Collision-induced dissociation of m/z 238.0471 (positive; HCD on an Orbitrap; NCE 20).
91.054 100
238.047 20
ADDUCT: [M+H]+
FORMULA: C10H11N3S2
SMILES: CNc1nnc(SCc2ccccc2)s1
